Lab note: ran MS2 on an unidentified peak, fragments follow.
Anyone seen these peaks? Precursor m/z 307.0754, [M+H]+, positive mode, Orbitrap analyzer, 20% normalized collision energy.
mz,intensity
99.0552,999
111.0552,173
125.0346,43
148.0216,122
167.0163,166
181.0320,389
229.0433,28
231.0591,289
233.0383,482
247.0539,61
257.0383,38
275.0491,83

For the [M+H]+ case the neutral comes to 307.0754 - 1.0073 = 306.0681 Da.
For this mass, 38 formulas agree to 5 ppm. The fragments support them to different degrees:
C13H12FN4O2P -0.2 ppm, 85%
C7H20ClN4O3PS -0.3 ppm, 76%
C12H8F2N6O2 +1.4 ppm, 83%
C14H14N2O4S +2.3 ppm, 100%
Checked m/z 231.0591 again - fits C12H11N2OS+ under C14H14N2O4S, nothing fits under C13H12FN4O2P.
Assigned: C14H14N2O4S; ppm error +2.3; rings + double bonds 9.
Peak-by-peak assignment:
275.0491 C13H11N2O3S+, loss of methanol (CH4O)
247.0539 C12H11N2O2S+, loss of C2H4O2
233.0383 C11H9N2O2S+, loss of C3H6O2 (methyl acetate or propionic acid)
231.0591 C12H11N2OS+, loss of C2H4O3
181.0320 C9H9O2S+, loss of C5H6N2O2
167.0163 C8H7O2S+, loss of C6H8N2O2
148.0216 C8H6NS+, loss of C6H9NO4
111.0552 C5H7N2O+, loss of C9H8O3S
99.0552 C4H7N2O+, loss of C10H8O3S
For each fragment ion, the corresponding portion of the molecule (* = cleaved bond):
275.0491 *C(=O)c1ccccc1SCC(=O)Nc1cc(C)on1
247.0539 *c1ccccc1SCC(=O)Nc1cc(C)on1
233.0383 *c1cc(NC(=O)CSc2ccccc2*)no1
181.0320 *CSc1ccccc1C(=O)OC
It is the C14H14N2O4S compound drawn as COC(=O)c1ccccc1SCC(=O)Nc1cc(C)on1.
